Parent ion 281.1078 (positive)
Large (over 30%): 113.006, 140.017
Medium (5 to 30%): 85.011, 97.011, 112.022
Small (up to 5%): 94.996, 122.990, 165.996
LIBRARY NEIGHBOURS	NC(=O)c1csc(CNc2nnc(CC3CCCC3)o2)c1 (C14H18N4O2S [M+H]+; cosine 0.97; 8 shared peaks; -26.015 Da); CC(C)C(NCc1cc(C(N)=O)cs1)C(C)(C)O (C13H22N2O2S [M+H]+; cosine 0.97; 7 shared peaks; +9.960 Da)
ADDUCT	[M+H]+
FORMULA	C12H16N4O2S
FRAGMENTS	140.017 C6H6NOS+, 113.006 C5H5OS+, 85.011 C4H5S+
SMILES	CC(C)(C)c1nnc(NCc2cc(C(N)=O)cs2)o1
INSTRUMENT	Bruker timsTOF Pro 2
COLLISION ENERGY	40 eV
CCS	168.2
